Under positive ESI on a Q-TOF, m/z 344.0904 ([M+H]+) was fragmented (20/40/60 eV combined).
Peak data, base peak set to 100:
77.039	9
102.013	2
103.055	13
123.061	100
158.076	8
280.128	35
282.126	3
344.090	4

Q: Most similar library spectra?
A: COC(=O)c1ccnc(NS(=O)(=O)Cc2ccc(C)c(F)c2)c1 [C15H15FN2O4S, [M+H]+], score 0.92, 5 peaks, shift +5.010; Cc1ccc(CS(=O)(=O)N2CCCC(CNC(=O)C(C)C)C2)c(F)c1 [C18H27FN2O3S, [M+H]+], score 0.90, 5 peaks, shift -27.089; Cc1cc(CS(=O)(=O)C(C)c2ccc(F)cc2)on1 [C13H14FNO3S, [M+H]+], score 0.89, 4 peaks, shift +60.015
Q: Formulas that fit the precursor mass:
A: C16H13F4NO3 (-0.1 ppm), C14H18FN3O2S2 (+2.0 ppm), C9H13F4N7OS (-2.1 ppm), C10H18FN3O7S (-5.3 ppm), C10H14FN9S2 (+9.8 ppm); 86 CHNOPSFCl formulas within 10 ppm
Q: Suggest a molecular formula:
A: C14H18FN3O2S2
Q: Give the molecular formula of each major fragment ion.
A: 123.061 C8H8F+; 77.039 C6H5+
Q: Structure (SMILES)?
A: Cc1ccc(CS(=O)(=O)Nc2nnc(C(C)(C)C)s2)c(F)c1
Q: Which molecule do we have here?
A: N-(5-tert-butyl-1,3,4-thiadiazol-2-yl)-1-(2-fluoro-4-methylphenyl)methanesulfonamide
